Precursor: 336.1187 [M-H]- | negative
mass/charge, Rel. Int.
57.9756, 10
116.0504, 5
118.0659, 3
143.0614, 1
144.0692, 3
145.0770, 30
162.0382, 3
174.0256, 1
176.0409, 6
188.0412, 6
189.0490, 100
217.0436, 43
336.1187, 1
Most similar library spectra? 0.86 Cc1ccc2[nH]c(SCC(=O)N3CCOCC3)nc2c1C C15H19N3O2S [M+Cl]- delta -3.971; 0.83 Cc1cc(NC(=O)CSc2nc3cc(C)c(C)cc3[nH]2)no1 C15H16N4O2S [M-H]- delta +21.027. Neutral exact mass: 337.1249. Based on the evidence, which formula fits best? C19H19N3OS. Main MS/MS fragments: 217.0436 C11H9N2OS-; 189.0490 C10H9N2S-; 188.0412 C10H8N2S-; 145.0770 C9H9N2-; 57.9756 CNS-. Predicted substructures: amide; thioether; benzene ring; imidazole. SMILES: C(Sc1nc2cc(C)c(C)cc2[nH]1)C(=O)N1CCc2ccccc21. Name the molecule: 2-(2,3-dihydro-1H-indol-1-yl)-2-oxoethyl 5,6-dimethyl-1H-benzimidazol-2-yl sulfide. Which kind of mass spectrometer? Orbitrap ID-X, MSn scans merged into one pseudo-MS2. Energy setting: merged NCE 20/30/40/60.
